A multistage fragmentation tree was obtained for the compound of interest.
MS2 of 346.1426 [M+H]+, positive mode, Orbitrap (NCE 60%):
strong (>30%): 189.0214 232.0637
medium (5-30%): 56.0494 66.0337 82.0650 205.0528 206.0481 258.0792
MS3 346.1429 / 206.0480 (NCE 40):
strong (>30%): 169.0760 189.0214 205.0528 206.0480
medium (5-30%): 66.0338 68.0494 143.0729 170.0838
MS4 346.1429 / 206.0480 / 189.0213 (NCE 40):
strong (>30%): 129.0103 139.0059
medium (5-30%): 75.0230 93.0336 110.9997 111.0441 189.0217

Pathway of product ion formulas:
C17H21ClN5O+, minus C7H12N2O gives C10H9ClN3+, minus H3N gives C10H6ClN2+
Chemical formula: C17H20ClN5O
Propose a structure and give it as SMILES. N(C)C(=O)CN1CCN(c2ccc(-c3ccccc3Cl)nn2)CC1
